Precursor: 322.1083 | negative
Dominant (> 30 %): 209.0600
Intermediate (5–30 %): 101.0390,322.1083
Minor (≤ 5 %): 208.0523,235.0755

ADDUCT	[M-H]-
CANDIDATE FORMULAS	C17H19F2NOS (+0.1 ppm), C19H17NO4 (-0.6 ppm), C14H17F4NO3 (+3.5 ppm), C11H22Cl2F3N3 (+4.0 ppm); 29 CHNOPSFCl formulas within 5 ppm
FORMULA	C19H17NO4
SMILES	O=C(c1c(-c2ccccc2)oc2ccc(O)cc12)N1CCOCC1
INSTRUMENT	Orbitrap ID-X
COLLISION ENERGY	45% (normalized)
